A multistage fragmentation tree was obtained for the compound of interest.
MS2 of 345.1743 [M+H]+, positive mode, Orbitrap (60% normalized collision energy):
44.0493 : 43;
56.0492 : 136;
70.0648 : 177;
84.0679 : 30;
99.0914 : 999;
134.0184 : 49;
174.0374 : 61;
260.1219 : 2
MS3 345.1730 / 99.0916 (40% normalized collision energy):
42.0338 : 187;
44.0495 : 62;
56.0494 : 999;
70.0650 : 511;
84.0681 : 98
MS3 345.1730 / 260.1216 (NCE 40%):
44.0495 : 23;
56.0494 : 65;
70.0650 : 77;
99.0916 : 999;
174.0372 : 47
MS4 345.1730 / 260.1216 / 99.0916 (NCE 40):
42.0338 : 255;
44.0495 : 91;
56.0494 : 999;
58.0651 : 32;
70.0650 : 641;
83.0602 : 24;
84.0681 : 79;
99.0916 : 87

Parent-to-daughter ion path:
C18H25N4OS+, minus C13H14N2OS gives C5H11N2+
C18H25N4OS+, minus C4H7NO gives C14H18N3S+, minus C9H7NS gives C5H11N2+
{"formula": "C18H24N4OS", "smiles": "CC(C)NC(=O)N1CCN(Cc2nc(-c3ccccc3)cs2)CC1"}
